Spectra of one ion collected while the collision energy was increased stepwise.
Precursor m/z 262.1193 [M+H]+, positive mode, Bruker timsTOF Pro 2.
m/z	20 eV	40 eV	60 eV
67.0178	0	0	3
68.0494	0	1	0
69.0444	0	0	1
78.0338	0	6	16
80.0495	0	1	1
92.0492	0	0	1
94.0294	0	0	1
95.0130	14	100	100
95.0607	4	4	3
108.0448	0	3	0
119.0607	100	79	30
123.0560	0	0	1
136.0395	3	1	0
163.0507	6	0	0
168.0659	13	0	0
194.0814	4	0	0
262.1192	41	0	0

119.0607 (C7H7N2+) dominates at low energy and 95.0130 (C5H3O2+) at high energy.
Annotate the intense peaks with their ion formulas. 168.0659 C8H10NO3+; 119.0607 C7H7N2+; 95.0130 C5H3O2+; 78.0338 C5H4N+. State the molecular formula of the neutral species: C13H15N3O3. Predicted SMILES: COC1CC(c2ncc[nH]2)N(C(=O)c2ccoc2)C1.
